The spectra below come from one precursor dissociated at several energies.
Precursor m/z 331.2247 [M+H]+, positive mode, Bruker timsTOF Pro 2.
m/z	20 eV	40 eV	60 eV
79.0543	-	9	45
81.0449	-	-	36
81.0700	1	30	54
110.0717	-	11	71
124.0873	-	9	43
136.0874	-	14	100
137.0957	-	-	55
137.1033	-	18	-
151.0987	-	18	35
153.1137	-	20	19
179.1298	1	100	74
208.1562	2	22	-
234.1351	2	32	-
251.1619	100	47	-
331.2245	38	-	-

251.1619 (C11H19N6O+) is most intense at low collision energy but is overtaken by 136.0874 (C7H10N3+) at high collision energy.
Product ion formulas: 251.1619 C11H19N6O+; 234.1351 C11H16N5O+; 208.1562 C10H18N5+; 179.1298 C9H15N4+; 153.1137 C7H13N4+; 151.0987 C7H11N4+; 136.0874 C7H10N3+; 124.0873 C6H10N3+
Which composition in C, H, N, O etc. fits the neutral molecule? C17H26N6O
What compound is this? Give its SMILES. CCc1nnc2n1CCN(C1CN(C(=O)NC3C=CCCC3)C1)C2
